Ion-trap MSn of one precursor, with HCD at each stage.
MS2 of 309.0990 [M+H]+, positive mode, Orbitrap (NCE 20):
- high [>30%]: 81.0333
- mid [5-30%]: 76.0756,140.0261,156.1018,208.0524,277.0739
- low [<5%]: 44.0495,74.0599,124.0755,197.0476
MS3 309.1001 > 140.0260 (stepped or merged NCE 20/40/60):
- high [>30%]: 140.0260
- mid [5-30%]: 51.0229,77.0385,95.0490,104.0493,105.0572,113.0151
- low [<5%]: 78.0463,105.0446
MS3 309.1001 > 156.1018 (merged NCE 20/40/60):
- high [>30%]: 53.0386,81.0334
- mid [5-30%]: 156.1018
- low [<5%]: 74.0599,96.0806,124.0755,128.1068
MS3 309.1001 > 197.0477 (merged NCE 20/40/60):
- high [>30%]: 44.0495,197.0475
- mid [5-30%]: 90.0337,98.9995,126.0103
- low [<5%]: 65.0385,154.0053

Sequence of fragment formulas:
C15H18ClN2O3+ -(C7H4ClNO)-> C8H14NO2+
C15H18ClN2O3+ -(C6H8O2)-> C9H10ClN2O+
{"formula": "C15H17ClN2O3", "smiles": "COCCN(Cc1ccoc1)C(=O)Nc1ccccc1Cl"}
